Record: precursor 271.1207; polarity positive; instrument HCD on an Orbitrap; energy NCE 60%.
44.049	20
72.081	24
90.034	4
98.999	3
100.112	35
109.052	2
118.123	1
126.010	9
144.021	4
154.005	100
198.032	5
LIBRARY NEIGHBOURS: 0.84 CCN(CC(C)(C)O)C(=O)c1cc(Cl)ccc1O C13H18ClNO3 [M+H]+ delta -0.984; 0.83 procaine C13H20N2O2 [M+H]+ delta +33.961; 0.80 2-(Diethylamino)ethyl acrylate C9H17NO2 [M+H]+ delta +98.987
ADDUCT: [M+H]+
NEUTRAL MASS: 270.1135
CANDIDATE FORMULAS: C13H19ClN2O2 (-0.3 ppm), C9H17F3N4S (+3.0 ppm), C9H20FN2O4P (-3.9 ppm); 11 CHNOPSFCl formulas within 5 ppm
FORMULA: C13H19ClN2O2
SMILES: CCN(CC)CCOC(=O)c1ccc(N)cc1Cl
NAME: Chloroprocaine
